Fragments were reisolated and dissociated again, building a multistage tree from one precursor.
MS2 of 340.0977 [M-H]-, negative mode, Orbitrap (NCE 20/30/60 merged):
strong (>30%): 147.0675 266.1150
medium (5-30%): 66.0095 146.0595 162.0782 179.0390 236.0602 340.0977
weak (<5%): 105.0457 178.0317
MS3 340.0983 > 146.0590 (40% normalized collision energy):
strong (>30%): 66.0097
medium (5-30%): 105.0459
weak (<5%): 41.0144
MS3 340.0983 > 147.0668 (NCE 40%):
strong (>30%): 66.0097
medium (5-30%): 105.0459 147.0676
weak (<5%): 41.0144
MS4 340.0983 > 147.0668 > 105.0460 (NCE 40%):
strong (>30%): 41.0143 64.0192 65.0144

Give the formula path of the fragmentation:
C15H14N7OS- -(C8H8N3OS)-> C7H6N4-
C15H14N7OS- -(C8H7N3OS)-> C7H7N4- -(CH2N2)-> C6H5N2-
1. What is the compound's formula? C15H15N7OS
2. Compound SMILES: Cc1cc(C)n2nc(SCC(=O)NN=Cc3cccnc3)nc2n1
